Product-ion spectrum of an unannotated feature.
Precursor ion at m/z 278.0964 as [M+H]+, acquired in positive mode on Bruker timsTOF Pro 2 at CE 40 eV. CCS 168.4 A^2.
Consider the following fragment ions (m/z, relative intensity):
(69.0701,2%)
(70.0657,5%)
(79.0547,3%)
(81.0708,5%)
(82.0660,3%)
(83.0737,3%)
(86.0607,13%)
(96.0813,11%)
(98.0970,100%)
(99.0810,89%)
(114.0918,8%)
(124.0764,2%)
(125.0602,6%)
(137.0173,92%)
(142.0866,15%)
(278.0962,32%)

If [M+H]+ is correct, the neutral compound is 278.0964 - 1.0073 = 277.0891 Da.
31 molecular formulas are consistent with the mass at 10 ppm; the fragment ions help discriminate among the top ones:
C10H16FN3O3S -1.9 ppm, 97%
C13H15N3O2S +2.3 ppm, 97%
C12H17ClFNO3 +3.7 ppm, 97%
Result: C13H15N3O2S (+2.3 ppm, RDBE 8). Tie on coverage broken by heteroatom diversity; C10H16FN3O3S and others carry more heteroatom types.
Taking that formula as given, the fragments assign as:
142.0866 C7H12NO2+, loss of C6H4N2S
137.0173 C6H5N2S+, loss of C7H11NO2
125.0602 C7H9O2+, loss of C6H7N3S
114.0918 C6H12NO+, loss of C7H4N2OS
99.0810 C6H11O+, loss of C7H5N3OS
98.0970 C6H12N+, loss of C7H4N2O2S
96.0813 C6H10N+, loss of C7H6N2O2S
86.0607 C4H8NO+, loss of C9H8N2OS
70.0657 C4H8N+, loss of C9H8N2O2S
Product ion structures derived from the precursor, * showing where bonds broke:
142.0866 *C(=O)N1CCCC(O)C1C
137.0173 *c1nc2cnccc2s1
114.0918 *N1CCCC(O)C1C
99.0810 *CCCC(O)C(*)C
The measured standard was 2-methyl-1-{[1,3]thiazolo[4,5-c]pyridine-2-carbonyl}piperidin-3-ol (C13H15N3O2S), SMILES C1(O)CCCN(C(=O)c2nc3cnccc3s2)C1C.
